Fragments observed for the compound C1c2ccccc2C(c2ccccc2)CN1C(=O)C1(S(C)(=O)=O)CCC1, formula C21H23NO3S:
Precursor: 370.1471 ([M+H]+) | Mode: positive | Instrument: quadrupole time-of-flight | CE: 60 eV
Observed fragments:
mz        INTENSITY Ion
=============================
71.049    15
91.054    40        C7H7+
115.054   96        C9H7+
117.058   8         C8H7N+
128.062   6
130.066   5         C9H8N+
143.072   5
152.062   6
165.070   18        C13H9+
178.078   100       C14H10+
191.085   15        C15H11+
192.093   11        C15H12+
193.101   8         C15H13+
198.091   5         C13H12NO+
206.097   5         C15H12N+
208.111   8         C15H14N+
Ion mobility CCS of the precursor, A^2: 180.7
